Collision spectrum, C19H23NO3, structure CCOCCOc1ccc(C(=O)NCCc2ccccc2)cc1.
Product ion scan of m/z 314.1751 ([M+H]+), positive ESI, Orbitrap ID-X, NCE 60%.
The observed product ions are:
105.0695 1.00
121.0280 0.98
45.0333 0.46
79.0539 0.19
103.0537 0.11
73.0644 0.09
